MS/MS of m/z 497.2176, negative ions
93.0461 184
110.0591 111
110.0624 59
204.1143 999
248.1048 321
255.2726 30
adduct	[2M-H]-
formula	C12H15N3O3
smiles	CC1NC(=O)CCC1Nc1cccc(C(=O)O)n1
instrument	Bruker timsTOF Pro 2
collision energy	40 eV
ccs	279.0
